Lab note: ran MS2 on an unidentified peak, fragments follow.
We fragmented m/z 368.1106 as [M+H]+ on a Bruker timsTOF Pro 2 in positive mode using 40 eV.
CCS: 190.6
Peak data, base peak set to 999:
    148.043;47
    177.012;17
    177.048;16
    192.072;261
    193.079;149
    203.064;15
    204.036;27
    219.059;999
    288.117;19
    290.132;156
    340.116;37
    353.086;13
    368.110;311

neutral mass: 367.1024
precursor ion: C16H22N3O3S2+
fragments: 290.132 C15H20N3OS+; 219.059 C11H11N2OS+; 193.079 C10H13N2S+; 192.072 C10H12N2S+; 148.043 C5H10NO2S+
formula: C16H21N3O3S2
rdbe: 8
groups: amide, sulfonamide, benzene ring, pyrrolidine, thiazole
smiles: CC(C)c1nc2ccc(NC(=O)C3CCCN3S(C)(=O)=O)cc2s1
